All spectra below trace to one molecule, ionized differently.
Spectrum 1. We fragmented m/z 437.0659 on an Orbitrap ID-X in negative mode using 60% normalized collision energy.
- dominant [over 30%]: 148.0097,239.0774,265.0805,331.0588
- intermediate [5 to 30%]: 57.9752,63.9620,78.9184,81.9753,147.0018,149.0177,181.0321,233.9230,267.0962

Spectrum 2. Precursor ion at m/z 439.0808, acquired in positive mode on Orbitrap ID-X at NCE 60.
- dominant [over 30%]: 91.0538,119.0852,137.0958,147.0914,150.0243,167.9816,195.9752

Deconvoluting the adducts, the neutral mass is 438.0732 from 437.0659 as [M-H]-, 438.0735 from 439.0808 as [M+H]+.
FORMULA	C19H22N2O4S3
FRAGMENTS	from the [M+H]+ precursor, 150.0243 C7H6N2S+; 119.0852 C9H11+
SMILES	CCCS(=O)(=O)c1nc2ccc(NS(=O)(=O)c3cc(C)c(C)cc3C)cc2s1
NAME	2,4,5-TRIMETHYL-N-[2-(PROPANE-1-SULFONYL)-1,3-BENZOTHIAZOL-6-YL]BENZENE-1-SULFONAMIDE
